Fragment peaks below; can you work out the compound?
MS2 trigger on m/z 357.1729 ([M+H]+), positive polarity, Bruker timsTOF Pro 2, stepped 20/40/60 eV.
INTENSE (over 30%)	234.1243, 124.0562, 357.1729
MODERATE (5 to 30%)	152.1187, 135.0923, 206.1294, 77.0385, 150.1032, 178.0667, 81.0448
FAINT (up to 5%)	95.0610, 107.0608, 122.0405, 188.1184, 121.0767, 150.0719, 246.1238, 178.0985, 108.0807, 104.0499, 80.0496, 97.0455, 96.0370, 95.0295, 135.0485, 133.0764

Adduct [M+H]+ -> M = 357.1729 - 1.0073 = 356.1656 Da
We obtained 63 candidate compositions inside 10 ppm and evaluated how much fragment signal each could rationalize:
C16H22F2N4O3 -1.0 ppm, 98%
C19H21FN4O2 +2.2 ppm, 98%
C9H19F3N10O2 +3.3 ppm, 97%
Equally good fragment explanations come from C19H21FN4O2 and C16H22F2N4O3. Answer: C19H21FN4O2, with +2.2 ppm error and RDBE 11.
Can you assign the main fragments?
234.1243 C12H16N3O2+, loss of C7H6FN
178.0667 C10H9FNO+, loss of C9H13N3O
152.1187 C8H14N3+, loss of C11H8FNO2
124.0562 C7H7FN+, loss of C12H15N3O2
77.0385 C6H5+, loss of C13H17FN4O2; phenyl
Match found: C19H21FN4O2 / O=C(C1CC(=O)N(c2ccccc2F)C1)N1CCC(c2ccn[nH]2)CC1
